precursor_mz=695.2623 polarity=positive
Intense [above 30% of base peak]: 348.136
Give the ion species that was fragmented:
[2M+H]+
Molecular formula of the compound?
C17H18FN3O4
Write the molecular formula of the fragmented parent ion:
C34H37F2N6O8+
Instrument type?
Bruker timsTOF Pro 2
Which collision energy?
20 eV
Collision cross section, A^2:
245.1
